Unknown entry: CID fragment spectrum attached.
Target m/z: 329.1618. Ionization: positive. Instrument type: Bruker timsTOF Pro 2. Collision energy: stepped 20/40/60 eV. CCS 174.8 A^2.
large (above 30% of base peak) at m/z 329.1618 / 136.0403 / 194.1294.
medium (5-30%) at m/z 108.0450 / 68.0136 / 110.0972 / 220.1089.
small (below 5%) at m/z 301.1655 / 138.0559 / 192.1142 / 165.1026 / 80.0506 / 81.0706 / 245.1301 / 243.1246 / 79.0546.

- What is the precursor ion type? [M+H]+
- Which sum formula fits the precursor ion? C17H21N4O3+
- Elemental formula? C17H20N4O3
- Detected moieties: amide; pyrrolidine
- Assigned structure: Cc1noc(C23CCCC2CN(C(=O)c2conc2C2CC2)C3)n1
